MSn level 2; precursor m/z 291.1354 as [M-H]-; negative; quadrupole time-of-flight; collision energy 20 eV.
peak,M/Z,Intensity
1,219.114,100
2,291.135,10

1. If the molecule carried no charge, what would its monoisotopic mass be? 292.1423
2. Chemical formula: C15H20N2O4
3. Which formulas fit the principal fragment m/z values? 219.114 C12H15N2O2-
4. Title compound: 3-[1-(6-methylpyridin-2-yl)-N-(oxan-4-yl)formamido]propanoic acid
5. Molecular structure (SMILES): Cc1cccc(C(=O)N(CCC(=O)O)C2CCOCC2)n1
